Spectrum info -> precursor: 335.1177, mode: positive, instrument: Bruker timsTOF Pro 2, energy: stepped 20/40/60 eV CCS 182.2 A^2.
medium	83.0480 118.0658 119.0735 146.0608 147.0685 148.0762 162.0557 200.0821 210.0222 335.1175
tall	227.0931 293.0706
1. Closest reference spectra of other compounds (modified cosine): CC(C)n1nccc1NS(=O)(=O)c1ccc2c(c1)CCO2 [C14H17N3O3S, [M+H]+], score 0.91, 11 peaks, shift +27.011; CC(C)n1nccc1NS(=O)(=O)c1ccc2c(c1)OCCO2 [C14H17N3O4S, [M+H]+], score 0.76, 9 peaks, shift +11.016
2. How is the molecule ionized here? [M+H]+
3. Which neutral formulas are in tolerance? C15H18N4O3S (+1.4 ppm), C14H20ClFN2O4 (+2.6 ppm), C11H24ClFN2O4S (-7.5 ppm), C9H23ClN4O5S (+7.9 ppm); 77 CHNOPSFCl formulas within 10 ppm
4. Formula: C15H18N4O3S
5. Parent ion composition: C15H19N4O3S+
6. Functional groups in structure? lactam, sulfonamide, benzene ring, pyrazole
7. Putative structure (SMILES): CC(C)n1nccc1NS(=O)(=O)c1ccc2c(c1)CCC(=O)N2
